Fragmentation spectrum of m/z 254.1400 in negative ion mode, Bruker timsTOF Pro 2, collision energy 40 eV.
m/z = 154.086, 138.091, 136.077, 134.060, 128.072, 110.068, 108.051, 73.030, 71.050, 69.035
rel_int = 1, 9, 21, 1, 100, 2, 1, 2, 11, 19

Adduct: [M-H]-
Formula: C13H21NO4
Groups: carboxylic acid, amide, piperidine
Smiles: CC(OCC1CC1)C(=O)N1CCCCC1C(=O)O
Name: (2R)-1-[2-(cyclopropylmethoxy)propanoyl]piperidine-2-carboxylic acid
